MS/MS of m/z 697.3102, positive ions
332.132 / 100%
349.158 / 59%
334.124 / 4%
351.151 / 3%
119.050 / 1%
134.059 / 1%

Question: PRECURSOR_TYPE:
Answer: [2M+H]+
Question: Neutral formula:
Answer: C18H24N2O3S
Question: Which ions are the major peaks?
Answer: 349.158 C18H25N2O3S+, 332.132 C18H22NO3S+
Question: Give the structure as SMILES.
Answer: CC1(C)C2CCC13CS(=O)(=O)N(Cc1cccc(C(N)=O)c1)C3C2
Question: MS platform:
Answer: Bruker timsTOF Pro 2
Question: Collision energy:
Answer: 40 eV
Question: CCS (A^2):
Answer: 260.6
